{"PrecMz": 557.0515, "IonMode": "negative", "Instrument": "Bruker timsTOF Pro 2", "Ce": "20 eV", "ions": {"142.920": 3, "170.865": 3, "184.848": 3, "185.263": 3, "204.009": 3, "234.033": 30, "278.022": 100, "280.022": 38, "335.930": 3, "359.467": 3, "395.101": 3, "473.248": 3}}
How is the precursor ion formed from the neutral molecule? [2M-H]-
Identify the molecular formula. C13H10ClNO4
What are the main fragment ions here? 278.022 C13H9ClNO4-; 234.033 C12H9ClNO2-
Substructures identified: carboxylic acid, amide, benzene ring, furan, aryl chloride
Annotation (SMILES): c1c(Cl)cc(NC(=O)c2ccc(C)o2)cc1C(=O)O
